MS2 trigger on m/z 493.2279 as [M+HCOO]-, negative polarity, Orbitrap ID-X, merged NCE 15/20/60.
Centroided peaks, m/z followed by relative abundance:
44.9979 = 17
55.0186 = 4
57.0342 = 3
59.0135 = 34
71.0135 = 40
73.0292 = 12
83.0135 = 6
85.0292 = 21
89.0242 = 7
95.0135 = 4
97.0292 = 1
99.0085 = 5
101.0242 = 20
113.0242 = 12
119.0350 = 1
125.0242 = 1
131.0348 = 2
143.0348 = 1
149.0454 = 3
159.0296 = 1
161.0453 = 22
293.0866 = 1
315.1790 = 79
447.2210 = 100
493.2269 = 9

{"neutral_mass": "448.2308", "precursor_ion": "C22H37O12-", "fragments": "447.2210 C21H35O10-, 315.1790 C16H27O6-, 71.0135 C3H3O2-", "neutral_losses": "CH2O2 (formic acid from the adduct) to 447.2210", "diagnostic_ions": "113.0242 = hexuronic-acid or hexose ring fragment; 59.0135 = acetate or sugar cross-ring ion", "formula": "C21H36O10", "rdbe": "4", "class": "Lipids and lipid-like molecules > Fatty Acyls > Fatty acyl glycosides", "np_class": "Terpenoids > Monoterpenoids > Acyclic monoterpenoids", "groups": "alcohol; glycoside; prenyl", "smiles": "C=CC(C)(CCC=C(C)C)OC1OC(COC2OCC(O)C(O)C2O)C(O)C(O)C1O", "name": "(R)-Linalyl beta-vicianoside", "reported_from": "Vincetoxicum mongolicum"}
